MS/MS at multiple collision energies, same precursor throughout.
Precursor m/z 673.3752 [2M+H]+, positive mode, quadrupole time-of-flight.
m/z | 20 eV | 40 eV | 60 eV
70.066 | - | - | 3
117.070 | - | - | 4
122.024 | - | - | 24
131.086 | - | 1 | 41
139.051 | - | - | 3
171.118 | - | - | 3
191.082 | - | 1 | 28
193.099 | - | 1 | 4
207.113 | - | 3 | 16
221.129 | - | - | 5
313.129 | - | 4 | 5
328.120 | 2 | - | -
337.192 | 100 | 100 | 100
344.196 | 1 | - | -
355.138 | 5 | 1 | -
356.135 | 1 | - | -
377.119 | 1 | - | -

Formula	C21H24N2O2
Smiles	[nH]1ccc(C(=O)N2CCCC2CC2CCCc3ccccc32)cc1=O
